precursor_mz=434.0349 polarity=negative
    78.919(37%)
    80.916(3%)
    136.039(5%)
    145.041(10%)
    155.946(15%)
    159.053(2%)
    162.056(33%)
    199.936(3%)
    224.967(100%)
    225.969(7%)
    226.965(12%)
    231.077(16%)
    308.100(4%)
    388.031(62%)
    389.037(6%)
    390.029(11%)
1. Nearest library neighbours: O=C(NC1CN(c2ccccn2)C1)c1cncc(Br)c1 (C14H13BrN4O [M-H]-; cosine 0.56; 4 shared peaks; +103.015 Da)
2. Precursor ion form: [M+HCOO]-
3. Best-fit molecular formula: C17H16BrN3O3
4. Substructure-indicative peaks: 78.919 = bromide
5. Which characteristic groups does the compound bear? amide, phenol, benzene ring, pyridine, piperazine, aryl bromide
6. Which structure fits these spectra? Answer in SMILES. O=C(c1cccc(O)c1)N1CCN(C(=O)c2cncc(Br)c2)CC1
7. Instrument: Bruker timsTOF Pro 2
8. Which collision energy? 40 eV
9. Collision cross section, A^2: 190.3
